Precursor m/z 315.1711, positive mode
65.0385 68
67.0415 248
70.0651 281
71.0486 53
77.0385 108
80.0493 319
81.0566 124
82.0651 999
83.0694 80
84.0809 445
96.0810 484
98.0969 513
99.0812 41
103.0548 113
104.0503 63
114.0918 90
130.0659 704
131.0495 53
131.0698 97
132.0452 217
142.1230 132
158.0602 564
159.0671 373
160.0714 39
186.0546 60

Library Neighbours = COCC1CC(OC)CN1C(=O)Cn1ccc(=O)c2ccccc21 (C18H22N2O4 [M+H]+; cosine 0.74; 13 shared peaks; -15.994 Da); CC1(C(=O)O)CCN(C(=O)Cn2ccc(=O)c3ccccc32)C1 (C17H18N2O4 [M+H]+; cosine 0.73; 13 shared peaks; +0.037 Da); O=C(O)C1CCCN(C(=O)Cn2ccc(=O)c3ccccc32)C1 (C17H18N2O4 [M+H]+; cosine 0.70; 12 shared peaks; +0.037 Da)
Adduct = [M+H]+
Formula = C18H22N2O3
Diagnostic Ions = 84.0809 = tetrahydropyridinium (piperidine type)
Groups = amide; benzene ring; pyridine; piperidine
Smiles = CCOC1CCCN(C(=O)Cn2ccc(=O)c3ccccc32)C1
Instrument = Bruker timsTOF Pro 2
Collision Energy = 60 eV
Ccs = 172.6
